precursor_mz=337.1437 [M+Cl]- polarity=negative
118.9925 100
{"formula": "C16H22N4O2", "instrument": "Orbitrap ID-X", "collision_energy": "NCE 60"}
